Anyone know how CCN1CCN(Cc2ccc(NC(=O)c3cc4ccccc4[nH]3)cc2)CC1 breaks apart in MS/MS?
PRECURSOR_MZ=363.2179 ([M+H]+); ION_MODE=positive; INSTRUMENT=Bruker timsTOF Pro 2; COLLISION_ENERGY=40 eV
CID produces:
abundant (above 30% of base peak) | 106.0653 [C7H8N+]
less abundant (5-30%) | 115.1233 [C6H15N2+], 144.0449 [C9H6NO+]
low abundance (below 5%) | 249.1021 [C16H13N2O+]
CCS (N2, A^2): 204.9
